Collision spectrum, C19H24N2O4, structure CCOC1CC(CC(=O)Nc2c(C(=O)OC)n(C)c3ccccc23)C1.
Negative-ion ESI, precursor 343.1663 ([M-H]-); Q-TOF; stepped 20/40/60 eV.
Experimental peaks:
102.0355:7[C7H4N-] 110.0608:4[C6H8NO-] 141.0449:15[C9H5N2-] 143.0609:14[C9H7N2-] 159.0563:4[C9H7N2O-] 170.0503:5 180.0715:4 194.0824:4 198.0450:7[C11H6N2O2-] 203.0822:4[C11H11N2O2-] 207.0910:3[C14H11N2-] 215.0464:14[C11H7N2O3-] 215.0548:4 221.1084:40[C15H13N2-] 223.0875:4[C14H11N2O-] 253.1342:24[C16H17N2O-] 267.1518:27[C17H19N2O-] 311.1389:54[C18H19N2O3-] 343.1659:100[C19H23N2O4-]
Ion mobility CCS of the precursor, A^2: 188.5
